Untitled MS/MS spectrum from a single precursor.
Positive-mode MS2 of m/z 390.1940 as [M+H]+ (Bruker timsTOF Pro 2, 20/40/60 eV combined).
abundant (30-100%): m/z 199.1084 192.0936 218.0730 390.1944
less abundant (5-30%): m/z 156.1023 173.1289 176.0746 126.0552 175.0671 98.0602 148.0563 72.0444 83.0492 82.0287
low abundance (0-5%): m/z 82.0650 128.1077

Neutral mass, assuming [M+H]+: 390.1940 - 1.0073 = 389.1867 Da.
Note: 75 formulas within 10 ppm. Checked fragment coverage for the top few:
C20H28N3O3P -0.3 ppm, 97%
C10H26F2N9O3P +0.8 ppm, 100%
C19H24FN5O3 +1.0 ppm, 100%
C13H25FN9O2P +3.7 ppm, 100%
C19H27N5O2S -4.7 ppm, 100%
Equally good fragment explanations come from C19H24FN5O3 and C19H27N5O2S. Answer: C19H24FN5O3, with +1.0 ppm error and RDBE 10.
Observed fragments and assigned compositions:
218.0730 C11H9FN3O+, loss of C8H16N2O2
199.1084 C9H15N2O3+, loss of C10H10FN3
192.0936 C10H11FN3+, loss of C9H14N2O3
173.1289 C8H17N2O2+, loss of C11H8FN3O
156.1023 C8H14NO2+, loss of C11H11FN4O
Result: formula C19H24FN5O3, SMILES CN(C)C(=O)C1CCC(CNC(=O)NCc2ccc(-n3ccnc3)c(F)c2)O1
